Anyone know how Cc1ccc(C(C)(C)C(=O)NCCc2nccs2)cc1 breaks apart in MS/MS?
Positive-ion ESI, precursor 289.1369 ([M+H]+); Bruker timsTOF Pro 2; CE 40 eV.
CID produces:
93.070; 0.08 "C7H9+"
105.070; 0.70
112.022; 0.19 "C5H6NS+"
133.102; 1.00 "C10H13+"
CCS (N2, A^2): 171.1
